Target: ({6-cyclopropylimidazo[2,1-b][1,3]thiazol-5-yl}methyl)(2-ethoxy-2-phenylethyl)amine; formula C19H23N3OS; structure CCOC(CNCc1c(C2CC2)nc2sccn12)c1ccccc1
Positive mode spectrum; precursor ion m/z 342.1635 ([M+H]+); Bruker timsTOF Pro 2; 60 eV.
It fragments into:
# > 30 %
100.0095; 105.0704 [C8H9+]; 111.0018; 117.0580 [C8H7N+]; 137.0177 [C6H5N2S+]; 138.0380; 165.0488 [C8H9N2S+]; 177.0486 [C9H9N2S+]
# 5–30 %
91.0549 [C7H7+]; 123.0143; 130.0657 [C9H8N+]; 150.0256 [C7H6N2S+]
